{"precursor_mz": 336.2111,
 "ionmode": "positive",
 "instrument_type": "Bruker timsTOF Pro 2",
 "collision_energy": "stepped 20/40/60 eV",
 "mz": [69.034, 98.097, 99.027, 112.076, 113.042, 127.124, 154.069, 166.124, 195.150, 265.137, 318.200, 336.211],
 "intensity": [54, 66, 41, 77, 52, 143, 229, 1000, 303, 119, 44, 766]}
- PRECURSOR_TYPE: [M+H]+
- Which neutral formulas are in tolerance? C18H29N3OS (+2.1 ppm), C13H24F3N7 (-2.1 ppm), C17H34ClNOS (-3.4 ppm), C14H29N3O6 (-5.4 ppm), C10H25F4N7O (-5.5 ppm); 21 CHNOPSFCl formulas within 10 ppm
- Formula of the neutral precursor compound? C18H29N3OS
- Which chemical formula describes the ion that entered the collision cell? C18H30N3OS+
- Write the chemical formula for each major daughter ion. 265.137 C14H21N2OS+, 195.150 C11H19N2O+, 166.124 C10H16NO+, 154.069 C8H12NS+, 127.124 C7H15N2+
- Annotated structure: N1(C(=O)C2CC2)CCN(Cc2nc(C(C)(C)C)cs2)C(C)(C)C1
